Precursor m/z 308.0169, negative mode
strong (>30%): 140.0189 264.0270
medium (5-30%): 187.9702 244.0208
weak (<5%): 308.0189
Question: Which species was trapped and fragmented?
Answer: [M-H]-
Question: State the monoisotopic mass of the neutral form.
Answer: 309.0238
Question: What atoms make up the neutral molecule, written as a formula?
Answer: C11H13ClFNO4S
Question: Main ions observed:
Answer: 264.0270 C10H12ClFNO2S-, 244.0208 C10H11ClNO2S-, 187.9702 C7H5ClO2S-, 140.0189 C3H7FNO2S-
Question: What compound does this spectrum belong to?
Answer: 3-chloro-5-[(2-fluoroethyl)(methyl)sulfamoyl]-2-methylbenzoic acid
Question: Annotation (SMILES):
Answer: Cc1c(Cl)cc(S(=O)(=O)N(C)CCF)cc1C(=O)O
Question: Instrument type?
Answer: Bruker timsTOF Pro 2
Question: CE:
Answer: 20 eV
Question: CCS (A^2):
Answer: 165.6
